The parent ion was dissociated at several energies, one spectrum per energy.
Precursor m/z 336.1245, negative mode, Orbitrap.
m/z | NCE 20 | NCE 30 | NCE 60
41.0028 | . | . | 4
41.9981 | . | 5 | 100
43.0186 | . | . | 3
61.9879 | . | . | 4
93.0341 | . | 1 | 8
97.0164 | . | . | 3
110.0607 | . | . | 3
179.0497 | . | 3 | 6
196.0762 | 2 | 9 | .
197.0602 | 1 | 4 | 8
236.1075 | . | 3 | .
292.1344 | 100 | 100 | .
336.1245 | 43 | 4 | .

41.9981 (CNO-) becomes the base peak at high energy, while 292.1344 (C19H18NO2-) holds that role at low energy.
Question: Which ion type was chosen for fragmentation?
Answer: [M-H]-
Question: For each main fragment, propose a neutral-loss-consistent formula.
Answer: 292.1344 C19H18NO2-; 41.9981 CNO-
Question: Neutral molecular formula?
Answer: C20H19NO4
Question: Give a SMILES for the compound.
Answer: O=C(O)c1ccccc1-c1ccccc1C(=O)NC1CC2CCC1O2
